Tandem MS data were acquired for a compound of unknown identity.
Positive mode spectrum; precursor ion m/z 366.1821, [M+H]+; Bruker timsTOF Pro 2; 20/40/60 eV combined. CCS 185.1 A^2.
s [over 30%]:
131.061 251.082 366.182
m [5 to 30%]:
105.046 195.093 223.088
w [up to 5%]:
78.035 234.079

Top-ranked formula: C21H23N3O3
Inferred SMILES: CN(CC1CCOC1)C(=O)c1cccc(OCc2cn3ccccc3n2)c1
